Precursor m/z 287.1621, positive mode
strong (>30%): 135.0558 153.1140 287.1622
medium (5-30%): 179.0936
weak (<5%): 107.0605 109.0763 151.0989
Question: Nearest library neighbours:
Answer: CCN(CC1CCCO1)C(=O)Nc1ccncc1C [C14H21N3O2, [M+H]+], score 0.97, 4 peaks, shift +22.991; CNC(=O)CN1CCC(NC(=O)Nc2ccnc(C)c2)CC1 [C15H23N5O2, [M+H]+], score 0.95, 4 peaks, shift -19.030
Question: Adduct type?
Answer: [M+H]+
Question: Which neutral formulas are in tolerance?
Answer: C14H18N6O (+2.1 ppm), C13H22F4O2 (-2.7 ppm), C19H20F2 (+5.3 ppm), C18H22O3 (-7.2 ppm), C16H27ClS (+9.2 ppm); 20 CHNOPSFCl formulas within 10 ppm
Question: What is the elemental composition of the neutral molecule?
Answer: C14H18N6O
Question: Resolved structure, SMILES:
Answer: O=C(c1c[nH]nc1C1CC1)N1CCCC(c2nnc[nH]2)C1
Question: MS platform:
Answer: Bruker timsTOF Pro 2
Question: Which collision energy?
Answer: 20 eV
Question: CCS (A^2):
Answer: 165.3
